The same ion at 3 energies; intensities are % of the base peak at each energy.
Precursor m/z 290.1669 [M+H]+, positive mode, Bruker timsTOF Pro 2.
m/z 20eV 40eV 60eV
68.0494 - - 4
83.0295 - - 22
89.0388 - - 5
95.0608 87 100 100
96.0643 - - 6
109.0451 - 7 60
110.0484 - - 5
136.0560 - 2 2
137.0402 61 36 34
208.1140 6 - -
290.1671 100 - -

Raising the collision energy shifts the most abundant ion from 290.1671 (C16H21FN3O+) to 95.0608 (C5H7N2+).
Question: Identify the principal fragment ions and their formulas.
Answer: 137.0402 C8H6FO+, 109.0451 C7H6F+, 95.0608 C5H7N2+
Question: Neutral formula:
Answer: C16H20FN3O
Question: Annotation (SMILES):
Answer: CCCN(Cc1cnn(C)c1)C(=O)c1cccc(C)c1F
Question: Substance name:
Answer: 2-fluoro-3-methyl-N-[(1-methyl-1H-pyrazol-4-yl)methyl]-N-propylbenzamide
